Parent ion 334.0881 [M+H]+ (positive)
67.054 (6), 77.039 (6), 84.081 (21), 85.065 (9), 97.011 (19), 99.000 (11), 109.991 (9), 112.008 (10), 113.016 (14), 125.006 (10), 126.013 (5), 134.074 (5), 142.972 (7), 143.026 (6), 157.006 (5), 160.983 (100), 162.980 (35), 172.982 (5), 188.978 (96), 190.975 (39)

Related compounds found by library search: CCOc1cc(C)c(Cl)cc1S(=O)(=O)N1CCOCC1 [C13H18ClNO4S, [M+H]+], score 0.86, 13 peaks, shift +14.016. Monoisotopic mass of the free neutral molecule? 333.0802. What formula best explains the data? C14H20ClNO4S. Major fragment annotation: 188.978 C7H6ClO2S+, 160.983 C6H6ClOS+, 113.016 C6H6Cl+, 85.065 C5H9O+, 84.081 C5H10N+. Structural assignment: CCOc1cc(C)c(Cl)cc1S(=O)(=O)NCC1CCCO1. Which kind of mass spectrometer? Bruker timsTOF Pro 2. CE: 40 eV. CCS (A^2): 173.3.
